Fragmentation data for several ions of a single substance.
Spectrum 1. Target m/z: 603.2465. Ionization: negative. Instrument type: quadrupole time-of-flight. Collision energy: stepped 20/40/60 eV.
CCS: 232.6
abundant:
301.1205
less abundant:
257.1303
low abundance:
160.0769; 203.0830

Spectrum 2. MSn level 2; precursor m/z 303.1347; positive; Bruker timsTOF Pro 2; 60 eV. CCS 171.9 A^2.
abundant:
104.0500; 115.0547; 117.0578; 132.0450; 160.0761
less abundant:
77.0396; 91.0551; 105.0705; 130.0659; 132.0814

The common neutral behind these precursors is 302.1269 from 603.2465 as [2M-H]-; 302.1274 from 303.1347 as [M+H]+.
From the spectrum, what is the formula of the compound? C16H18N2O4
Give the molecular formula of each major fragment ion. from the [M+H]+ precursor, 160.0761 C10H10NO+; 132.0450 C8H6NO+; 117.0578 C8H7N+; 115.0547 C9H7+; 104.0500 C7H6N+
Structure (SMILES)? O=C(O)C1CCN(C(=O)c2cccc(N3CCCC3=O)c2)C1
